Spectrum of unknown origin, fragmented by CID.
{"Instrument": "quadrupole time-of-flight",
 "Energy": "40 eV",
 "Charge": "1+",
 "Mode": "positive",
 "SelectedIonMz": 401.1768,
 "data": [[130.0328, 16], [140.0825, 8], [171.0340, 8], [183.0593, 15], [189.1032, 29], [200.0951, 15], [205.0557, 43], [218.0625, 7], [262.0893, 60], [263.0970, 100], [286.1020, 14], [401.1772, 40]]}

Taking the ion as [M+H]+, the neutral mass is 401.1768 - 1.0073 = 400.1695 Da.
Accurate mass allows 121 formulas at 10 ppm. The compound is C19H24N6O2S (+3.4 ppm, 11 rings plus double bonds).
Peak-by-peak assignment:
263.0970 C12H15N4OS+, loss of C7H10N2O
205.0557 C9H9N4S+, loss of C10H16N2O2
The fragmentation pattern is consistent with CC(C)(C)c1nc(CSc2nnc(N3CCOCC3)n2-c2ccccc2)no1, formula C19H24N6O2S.
